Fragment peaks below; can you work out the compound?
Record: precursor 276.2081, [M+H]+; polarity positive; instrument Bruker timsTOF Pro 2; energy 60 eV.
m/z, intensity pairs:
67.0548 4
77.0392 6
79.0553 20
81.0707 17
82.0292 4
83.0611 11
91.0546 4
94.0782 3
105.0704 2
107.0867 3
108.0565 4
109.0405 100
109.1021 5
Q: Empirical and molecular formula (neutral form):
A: C16H25N3O
Q: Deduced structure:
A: Cc1c(C(=O)NCC23CCC(CC2)C3)cnn1C(C)C
